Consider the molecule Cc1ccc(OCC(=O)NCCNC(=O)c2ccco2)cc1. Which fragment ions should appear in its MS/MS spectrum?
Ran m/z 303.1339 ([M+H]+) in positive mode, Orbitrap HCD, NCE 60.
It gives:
44.0495;5
84.0681;7
85.0522;39
91.0542;6
93.0699;5
95.0127;100
109.0649;2
119.0604;3
121.0649;23
137.0710;2
138.0551;56
171.0552;2
